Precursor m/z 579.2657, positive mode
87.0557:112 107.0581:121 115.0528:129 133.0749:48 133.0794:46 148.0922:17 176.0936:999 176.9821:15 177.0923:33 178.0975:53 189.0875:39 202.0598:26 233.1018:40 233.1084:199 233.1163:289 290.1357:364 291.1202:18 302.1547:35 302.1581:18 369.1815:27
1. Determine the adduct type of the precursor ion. [2M+H]+
2. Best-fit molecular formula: C12H15N7O2
3. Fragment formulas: 290.1357 C12H16N7O2+, 178.0975 C9H12N3O+, 176.0936 C8H10N5+, 133.0749 C8H9N2+, 87.0557 C3H7N2O+
4. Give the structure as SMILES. n1nc(-c2cccc(NC(=O)CNC(=O)CN)c2)n(C)n1
5. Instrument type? Bruker timsTOF Pro 2
6. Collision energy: 40 eV
7. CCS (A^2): 223.7
